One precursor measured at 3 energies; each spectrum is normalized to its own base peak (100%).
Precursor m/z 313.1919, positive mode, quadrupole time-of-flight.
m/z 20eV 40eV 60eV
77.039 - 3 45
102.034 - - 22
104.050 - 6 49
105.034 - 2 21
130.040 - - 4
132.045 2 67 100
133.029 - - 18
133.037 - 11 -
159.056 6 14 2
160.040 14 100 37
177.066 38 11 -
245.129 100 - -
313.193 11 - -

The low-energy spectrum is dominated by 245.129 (C14H17N2O2+), the high-energy spectrum by 132.045 (C8H6NO+).
ADDUCT: [M+H]+
FRAGMENTS: 245.129 C14H17N2O2+; 177.066 C9H9N2O2+; 160.040 C9H6NO2+; 159.056 C9H7N2O+; 132.045 C8H6NO+; 105.034 C7H5O+; 104.050 C7H6N+; 102.034 C7H4N+
FORMULA: C19H24N2O2
SMILES: O=C(Cc1noc2ccccc12)N(C1CCCC1)C1CCCC1
